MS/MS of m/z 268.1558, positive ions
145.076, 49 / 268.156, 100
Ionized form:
[M+H]+
Predicted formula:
C15H17N5
Candidate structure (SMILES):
Cc1cc(C)nc(NCc2nc3ccccc3n2C)n1
MS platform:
Orbitrap ID-X
CE:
NCE 15%
